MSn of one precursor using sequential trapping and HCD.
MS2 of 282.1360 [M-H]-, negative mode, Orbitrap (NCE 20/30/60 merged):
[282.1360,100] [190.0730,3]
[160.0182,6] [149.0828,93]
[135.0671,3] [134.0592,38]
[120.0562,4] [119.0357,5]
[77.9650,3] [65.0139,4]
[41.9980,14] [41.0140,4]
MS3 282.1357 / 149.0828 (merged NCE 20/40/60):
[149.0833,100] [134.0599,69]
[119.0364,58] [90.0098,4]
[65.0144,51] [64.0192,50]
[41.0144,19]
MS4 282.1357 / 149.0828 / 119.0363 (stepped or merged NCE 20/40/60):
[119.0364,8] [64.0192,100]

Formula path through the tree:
C15H16N5O-, minus C8H7NO gives C7H9N4-, minus C2H6 gives C5H3N4-
- Proposed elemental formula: C15H17N5O
- Suggested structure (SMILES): CCc1nn(C)c2n[nH]c(NC(=O)c3ccc(C)cc3)c12
